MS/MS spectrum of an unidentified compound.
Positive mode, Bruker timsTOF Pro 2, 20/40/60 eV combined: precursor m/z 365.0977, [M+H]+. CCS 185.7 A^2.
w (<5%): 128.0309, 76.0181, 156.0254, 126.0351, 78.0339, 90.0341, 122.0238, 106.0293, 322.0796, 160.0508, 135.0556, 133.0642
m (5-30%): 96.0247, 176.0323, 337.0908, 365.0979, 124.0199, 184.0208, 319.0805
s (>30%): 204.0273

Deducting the [M+H]+ adduct from the precursor gives 365.0977 - 1.0073 = 364.0904 Da.
Taking C15H11F3N6O2 from the 137 candidates at 10 ppm (+2.4 ppm error, RDBE 12).
Sub-formulas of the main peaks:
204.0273 C8H5F3NO2+, loss of C7H7N5
184.0208 C8H4F2NO2+, loss of C7H8FN5
176.0323 C7H5F3NO+, loss of C8H7N5O
156.0254 C7H4F2NO+, loss of C8H8FN5O
128.0309 C6H4F2N+, loss of C9H8FN5O2
76.0181 C5H2N+, loss of C10H10F3N5O2
Portions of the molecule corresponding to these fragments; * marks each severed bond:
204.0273 *C(=O)c1cccnc1OCC(F)(F)F
176.0323 *c1cccnc1OCC(F)(F)F
76.0181 *c1cccnc1*
The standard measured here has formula C15H11F3N6O2 and structure O(CC(F)(F)F)c1ncccc1C(=O)Nc1cccc(-n2cnnn2)c1.
